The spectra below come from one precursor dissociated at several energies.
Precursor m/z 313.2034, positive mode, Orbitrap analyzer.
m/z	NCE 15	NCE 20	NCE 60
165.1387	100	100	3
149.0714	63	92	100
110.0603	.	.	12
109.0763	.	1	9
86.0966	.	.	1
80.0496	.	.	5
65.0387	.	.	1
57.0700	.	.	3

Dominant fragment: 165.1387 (C10H17N2+) at low energy, 149.0714 (C8H9N2O+) at high energy.
{"adduct": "[M+H]+", "fragments": "165.1387 C10H17N2+; 149.0714 C8H9N2O+; 110.0603 C6H8NO+", "formula": "C18H24N4O", "smiles": "Cc1cc(NC(=O)N(Cc2ccccn2)CC(C)C)cc(C)n1"}
